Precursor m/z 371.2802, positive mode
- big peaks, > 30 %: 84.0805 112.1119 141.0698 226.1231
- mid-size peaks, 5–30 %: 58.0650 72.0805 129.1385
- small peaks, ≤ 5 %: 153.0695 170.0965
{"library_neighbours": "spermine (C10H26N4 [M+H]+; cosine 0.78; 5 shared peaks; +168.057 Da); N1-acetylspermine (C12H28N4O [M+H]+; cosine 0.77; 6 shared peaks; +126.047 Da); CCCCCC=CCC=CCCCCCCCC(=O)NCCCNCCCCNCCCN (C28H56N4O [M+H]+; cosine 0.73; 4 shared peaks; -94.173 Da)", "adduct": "[M+H]+", "formula": "C22H34N4O", "class": "Benzenoids > Naphthalenes", "groups": "amide, primary amine, secondary amine, benzene ring", "smiles": "NCCCNCCCCNCCCNC(=O)Cc1cccc2ccccc12", "name": "Naspm", "instrument": "Orbitrap ID-X", "collision_energy": "60% (normalized)"}
